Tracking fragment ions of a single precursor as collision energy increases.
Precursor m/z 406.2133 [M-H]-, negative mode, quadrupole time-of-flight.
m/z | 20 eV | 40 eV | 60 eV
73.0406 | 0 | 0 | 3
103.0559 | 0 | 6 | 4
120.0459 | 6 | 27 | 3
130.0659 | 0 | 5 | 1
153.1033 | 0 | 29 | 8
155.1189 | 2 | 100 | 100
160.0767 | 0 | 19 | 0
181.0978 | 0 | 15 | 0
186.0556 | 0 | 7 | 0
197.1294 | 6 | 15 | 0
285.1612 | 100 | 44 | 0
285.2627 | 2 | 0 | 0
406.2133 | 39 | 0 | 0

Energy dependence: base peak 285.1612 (C17H21N2O2-) at low CE -> 155.1189 (C8H15N2O-) at high CE.
- Identify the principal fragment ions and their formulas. 285.1612 C17H21N2O2-; 197.1294 C10H17N2O2-; 181.0978 C9H13N2O2-; 160.0767 C10H10NO-; 155.1189 C8H15N2O-; 153.1033 C8H13N2O-; 120.0459 C7H6NO-
- Which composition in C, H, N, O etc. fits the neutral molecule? C24H29N3O3
- Assigned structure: O=C(CC(NC(=O)c1ccccc1)c1ccccc1)NCC(=O)NC1CCCCC1
